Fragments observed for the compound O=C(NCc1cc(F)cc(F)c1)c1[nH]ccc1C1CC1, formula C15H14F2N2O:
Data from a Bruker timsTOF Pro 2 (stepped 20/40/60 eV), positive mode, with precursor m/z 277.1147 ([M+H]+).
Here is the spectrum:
        mass          int          Ion
======================================
    277.1156           81 C15H15F2N2O+
    234.1097           17
    135.0587           10
    134.0611           36      C8H8NO+
    127.0363          100      C7H5F2+
    108.0816           18
    107.0299           10
    106.0660           67
    101.0205           14
     80.0500           10       C5H6N+
     79.0551           14
     77.0393           15
CCS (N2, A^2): 161.3
